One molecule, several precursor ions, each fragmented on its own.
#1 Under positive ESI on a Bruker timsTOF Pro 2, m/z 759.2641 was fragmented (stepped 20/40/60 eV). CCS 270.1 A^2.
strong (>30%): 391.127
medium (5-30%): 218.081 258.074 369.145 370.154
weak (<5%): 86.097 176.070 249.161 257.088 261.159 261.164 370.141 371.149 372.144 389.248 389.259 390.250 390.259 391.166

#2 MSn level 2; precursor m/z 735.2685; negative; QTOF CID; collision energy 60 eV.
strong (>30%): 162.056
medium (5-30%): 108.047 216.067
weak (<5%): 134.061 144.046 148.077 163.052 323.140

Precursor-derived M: 368.1374 from 759.2641 as [2M+Na]+; 368.1379 from 735.2685 as [2M-H]-.
1. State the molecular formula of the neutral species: C20H20N2O5
2. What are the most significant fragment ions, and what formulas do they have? from the [2M-H]- precursor, 323.140 C19H19N2O3-; 216.067 C12H10NO3-; 162.056 C9H8NO2-; 144.046 C9H6NO-; 108.047 C6H6NO-
3. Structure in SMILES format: OC(=O)C(NC(=O)CCN1C(=O)C(C)Oc2ccccc21)c1ccccc1
